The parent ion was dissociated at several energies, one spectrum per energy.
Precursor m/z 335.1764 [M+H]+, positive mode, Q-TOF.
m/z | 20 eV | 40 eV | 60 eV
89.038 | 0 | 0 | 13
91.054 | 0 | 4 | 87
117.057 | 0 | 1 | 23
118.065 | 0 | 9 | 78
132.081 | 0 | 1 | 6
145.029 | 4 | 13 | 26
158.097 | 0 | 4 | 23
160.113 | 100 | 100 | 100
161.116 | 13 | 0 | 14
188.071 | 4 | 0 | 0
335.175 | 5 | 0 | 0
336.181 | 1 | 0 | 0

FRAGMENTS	160.113 C11H14N+; 158.097 C11H12N+; 145.029 C9H5O2+; 118.065 C8H8N+; 117.057 C8H7N+; 91.054 C7H7+; 89.038 C7H5+
FORMULA	C21H22N2O2
SMILES	c1(N2CCCC2)ccccc1CN(C)C(=O)c1cc2ccccc2o1
